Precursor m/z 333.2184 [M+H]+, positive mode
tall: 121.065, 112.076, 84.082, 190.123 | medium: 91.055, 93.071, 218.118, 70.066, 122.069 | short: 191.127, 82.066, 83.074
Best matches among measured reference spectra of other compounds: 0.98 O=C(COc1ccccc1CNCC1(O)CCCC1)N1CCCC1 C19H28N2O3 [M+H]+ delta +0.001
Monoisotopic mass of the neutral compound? 332.2100
Formula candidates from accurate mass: C12H28N8OS (+1.3 ppm), C19H28N2O3 (+3.4 ppm), C14H28F4N2O2 (+7.3 ppm); 19 CHNOPSFCl formulas within 10 ppm
Which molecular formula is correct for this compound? C19H28N2O3
Note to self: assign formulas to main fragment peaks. 190.123 C12H16NO+, 121.065 C8H9O+, 112.076 C6H10NO+, 91.055 C7H7+, 84.082 C5H10N+
Diagnostic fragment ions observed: 91.055 = benzyl/tropylium, 70.066 = pyrrolinium (proline/pyrrolidine immonium)
Compound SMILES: O=C(COc1ccccc1CNC1CCC(O)CC1)N1CCCC1
Which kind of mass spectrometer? Bruker timsTOF Pro 2
Which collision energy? 40 eV
CCS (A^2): 184.4
